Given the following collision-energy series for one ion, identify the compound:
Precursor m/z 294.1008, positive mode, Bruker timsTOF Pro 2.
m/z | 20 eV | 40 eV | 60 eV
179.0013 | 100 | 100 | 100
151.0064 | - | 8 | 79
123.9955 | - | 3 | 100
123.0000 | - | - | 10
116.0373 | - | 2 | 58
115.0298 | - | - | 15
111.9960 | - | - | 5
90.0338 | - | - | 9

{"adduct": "[M+H]+", "fragments": "179.0013 C8H4ClN2O+, 151.0064 C7H4ClN2+, 116.0373 C7H4N2+, 115.0298 C7H3N2+", "formula": "C14H16ClN3O2", "smiles": "CCOC1CC(NC(=O)c2cnn3cccc(Cl)c23)C1"}
